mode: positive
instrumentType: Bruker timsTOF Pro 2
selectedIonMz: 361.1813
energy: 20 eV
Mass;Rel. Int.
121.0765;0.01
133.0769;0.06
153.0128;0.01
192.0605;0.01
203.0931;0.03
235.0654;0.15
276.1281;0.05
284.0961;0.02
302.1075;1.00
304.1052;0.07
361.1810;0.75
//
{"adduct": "[M+H]+", "neutral_mass": "360.1732", "precursor_ion": "C17H25N6OS+", "fragments": "302.1075 C14H16N5OS+; 276.1281 C13H18N5S+; 133.0769 C8H9N2+", "formula": "C17H24N6OS", "rdbe": "9", "groups": "amide, aniline nitrogen, pyrazole", "smiles": "CC(C)NC(=O)c1cnn2c1CC(CNc1nc(C3CC3)ns1)CC2"}
